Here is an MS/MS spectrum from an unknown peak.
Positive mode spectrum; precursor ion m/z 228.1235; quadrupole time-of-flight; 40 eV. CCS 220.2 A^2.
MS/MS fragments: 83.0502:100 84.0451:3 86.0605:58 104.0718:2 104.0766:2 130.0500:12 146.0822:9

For [M+H-CH3OH]+ the neutral molecule weighs 228.1235 + 31.0189 = 259.1424.
Only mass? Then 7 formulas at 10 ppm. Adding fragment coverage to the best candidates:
C12H21NO5 +1.8 ppm, 99%
C13H17N5O -3.4 ppm, 87%
C10H18FN5O2 -7.8 ppm, 89%
C11H22N3O2P -9.7 ppm, 88%
C10H18FN5O2 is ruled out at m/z 130.0500, a fragment that C12H21NO5 explains as C5H8NO3+.
Preferred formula C12H21NO5 -- +1.8 ppm, RDBE 3, strongest fragment support.
Assign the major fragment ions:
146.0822 C6H12NO3+, loss of C5H6O
130.0500 C5H8NO3+, loss of C6H10O
86.0605 C4H8NO+, loss of C7H10O3
83.0502 C5H7O+, loss of C6H11NO3
Suggested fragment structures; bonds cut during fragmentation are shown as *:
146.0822 *N1CCOCC1CC(=O)O
86.0605 *C1COCCN1*
83.0502 *C(=O)CC(*)(C)C
Output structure COC(C)(C)CC(=O)N1CCOCC1CC(=O)O, formula C12H21NO5.
